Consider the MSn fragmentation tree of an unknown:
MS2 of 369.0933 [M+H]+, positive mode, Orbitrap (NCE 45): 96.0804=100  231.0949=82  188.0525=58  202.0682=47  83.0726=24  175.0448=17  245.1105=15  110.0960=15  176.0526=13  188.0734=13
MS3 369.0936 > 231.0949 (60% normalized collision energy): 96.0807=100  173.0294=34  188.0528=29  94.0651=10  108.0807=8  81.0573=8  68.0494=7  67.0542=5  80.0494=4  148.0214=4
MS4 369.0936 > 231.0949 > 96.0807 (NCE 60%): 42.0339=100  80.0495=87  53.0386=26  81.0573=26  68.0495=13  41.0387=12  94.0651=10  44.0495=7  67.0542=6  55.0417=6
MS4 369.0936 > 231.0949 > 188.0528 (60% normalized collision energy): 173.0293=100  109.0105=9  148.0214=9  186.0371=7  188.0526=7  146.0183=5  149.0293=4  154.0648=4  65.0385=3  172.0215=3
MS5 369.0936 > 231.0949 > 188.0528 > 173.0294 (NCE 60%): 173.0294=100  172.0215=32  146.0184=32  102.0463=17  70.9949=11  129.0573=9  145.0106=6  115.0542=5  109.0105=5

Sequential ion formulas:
C16H21N2O4S2+ -(C3H6O4S)-> C13H15N2S+ -(C7H5NS)-> C6H10N+
C16H21N2O4S2+ -(C3H6O4S)-> C13H15N2S+ -(C2H5N)-> C11H10NS+ -(CH3)-> C10H7NS+
formula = C16H20N2O4S2
smiles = O=C(O)CS(=O)(=O)CCN1CCC(c2nc3ccccc3s2)CC1
